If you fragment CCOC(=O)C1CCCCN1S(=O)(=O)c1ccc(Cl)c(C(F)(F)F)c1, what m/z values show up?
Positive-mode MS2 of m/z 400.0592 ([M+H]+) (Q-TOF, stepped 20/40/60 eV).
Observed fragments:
82.066 = 3 [C5H8N+]
83.073 = 4 [C5H9N+]
178.988 = 65 [C7H3ClF3+]
206.994 = 16
242.950 = 21 [C7H3ClF3O2S+]
326.024 = 100
CCS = 178.7
